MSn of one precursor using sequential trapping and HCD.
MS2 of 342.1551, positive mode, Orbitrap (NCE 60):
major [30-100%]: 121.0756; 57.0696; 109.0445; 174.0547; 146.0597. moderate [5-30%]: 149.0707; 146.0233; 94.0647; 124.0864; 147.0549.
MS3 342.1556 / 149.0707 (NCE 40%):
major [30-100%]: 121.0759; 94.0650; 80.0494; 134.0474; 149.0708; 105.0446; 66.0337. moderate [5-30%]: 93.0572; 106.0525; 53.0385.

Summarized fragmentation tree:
C17H20N5O3+, minus C9H11N3O2 gives C8H9N2O+
1. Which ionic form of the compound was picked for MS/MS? [M+H]+
2. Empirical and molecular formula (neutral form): C17H19N5O3
3. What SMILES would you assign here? O=C(N)c1cccc(NC(=O)C2CC(=O)N(C)C2c2ccnn2C)c1
